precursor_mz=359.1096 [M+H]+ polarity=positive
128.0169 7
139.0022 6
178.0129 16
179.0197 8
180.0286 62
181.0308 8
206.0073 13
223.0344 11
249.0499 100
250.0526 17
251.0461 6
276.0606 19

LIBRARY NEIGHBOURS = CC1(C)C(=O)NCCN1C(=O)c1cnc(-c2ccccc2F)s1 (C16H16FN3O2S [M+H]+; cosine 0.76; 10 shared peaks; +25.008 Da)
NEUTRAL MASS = 358.1012
FORMULA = C16H15FN6OS
FRAGMENTS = 249.0499 C12H10FN2OS+, 223.0344 C10H8FN2OS+, 206.0073 C10H5FNOS+, 180.0286 C9H7FNS+, 178.0129 C9H5FNS+
SMILES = c1cccc(F)c1-c1ncc(C(=O)NC(C)c2nnnn2C2CC2)s1
INSTRUMENT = Bruker timsTOF Pro 2
COLLISION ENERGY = 40 eV
CCS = 189.1
